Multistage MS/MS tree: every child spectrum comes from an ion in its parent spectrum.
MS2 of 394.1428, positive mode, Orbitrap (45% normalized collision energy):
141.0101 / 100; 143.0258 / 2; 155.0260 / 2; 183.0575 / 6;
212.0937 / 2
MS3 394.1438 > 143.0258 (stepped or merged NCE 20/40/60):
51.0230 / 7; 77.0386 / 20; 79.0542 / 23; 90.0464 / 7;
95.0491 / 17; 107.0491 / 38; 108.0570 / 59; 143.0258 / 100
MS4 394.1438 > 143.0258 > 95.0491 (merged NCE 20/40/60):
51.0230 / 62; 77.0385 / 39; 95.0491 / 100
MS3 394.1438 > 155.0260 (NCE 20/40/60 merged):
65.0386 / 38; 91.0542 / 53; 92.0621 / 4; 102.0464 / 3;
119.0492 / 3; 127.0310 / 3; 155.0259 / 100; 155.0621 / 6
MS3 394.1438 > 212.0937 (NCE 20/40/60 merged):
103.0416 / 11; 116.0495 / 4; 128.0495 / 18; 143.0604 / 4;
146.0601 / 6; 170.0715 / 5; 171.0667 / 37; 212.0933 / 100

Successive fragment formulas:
C21H21ClN5O+ -(C14H13N5)-> C7H8ClO+ -(CHCl)-> C6H7O+
C21H21ClN5O+ -(C13H13N5)-> C8H8ClO+
C21H21ClN5O+ -(C10H11ClO)-> C11H10N5+
Adduct	[M+H]+
Formula	C21H20ClN5O
Smiles	CC(C)Oc1cc(Cl)ccc1CNc1cc(-c2ccccc2)nc2ncnn12
